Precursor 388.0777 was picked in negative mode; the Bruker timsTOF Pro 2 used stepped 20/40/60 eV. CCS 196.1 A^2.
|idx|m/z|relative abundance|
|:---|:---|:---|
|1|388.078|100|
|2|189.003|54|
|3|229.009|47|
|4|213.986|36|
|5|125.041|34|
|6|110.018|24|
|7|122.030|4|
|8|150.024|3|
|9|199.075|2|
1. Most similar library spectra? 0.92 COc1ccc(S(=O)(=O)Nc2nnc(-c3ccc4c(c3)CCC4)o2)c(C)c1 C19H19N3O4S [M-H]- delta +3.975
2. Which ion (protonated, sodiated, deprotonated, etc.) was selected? [M-H]-
3. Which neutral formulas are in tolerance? C14H19ClF3NO6 (-0.8 ppm), C18H16FN3O4S (+1.1 ppm), C13H26Cl2N3O2PS (-2.7 ppm), C10H21ClN5O7P (-4.5 ppm); 161 CHNOPSFCl formulas within 10 ppm
4. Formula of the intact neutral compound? C18H16FN3O4S
5. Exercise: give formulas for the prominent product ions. 189.003 C7H6FO3S-, 125.041 C7H6FO-
6. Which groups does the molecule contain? methoxy; sulfonamide; benzene ring; aryl fluoride
7. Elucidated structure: COc1cc(S(=O)(=O)Nc2nnc(-c3ccc4c(c3)CCC4)o2)ccc1F
